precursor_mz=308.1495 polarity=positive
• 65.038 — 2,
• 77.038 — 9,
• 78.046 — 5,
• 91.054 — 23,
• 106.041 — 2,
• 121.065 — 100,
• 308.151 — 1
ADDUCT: [M+H]+
FORMULA: C16H21NO5
GROUPS: carboxylic acid, amide, methoxy, benzene ring, pyrrolidine
SMILES: COc1cccc(COC(C)C(=O)N2CCCC2C(=O)O)c1
INSTRUMENT: Bruker timsTOF Pro 2
COLLISION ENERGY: stepped 20/40/60 eV
CCS: 164.6
